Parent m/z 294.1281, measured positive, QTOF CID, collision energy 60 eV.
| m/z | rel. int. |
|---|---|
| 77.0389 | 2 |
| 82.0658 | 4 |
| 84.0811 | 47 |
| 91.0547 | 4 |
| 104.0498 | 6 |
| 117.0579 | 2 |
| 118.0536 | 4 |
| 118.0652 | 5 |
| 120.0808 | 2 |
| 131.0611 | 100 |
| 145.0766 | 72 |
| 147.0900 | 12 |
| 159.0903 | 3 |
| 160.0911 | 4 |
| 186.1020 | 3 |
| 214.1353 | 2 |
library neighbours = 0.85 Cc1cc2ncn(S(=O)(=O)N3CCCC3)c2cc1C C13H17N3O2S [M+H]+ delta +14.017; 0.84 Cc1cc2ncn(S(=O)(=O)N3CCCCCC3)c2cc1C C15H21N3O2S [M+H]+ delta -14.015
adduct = [M+H]+
formula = C14H19N3O2S
rdbe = 7
smiles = Cc1cc2ncn(S(=O)(=O)N3CCCCC3)c2cc1C
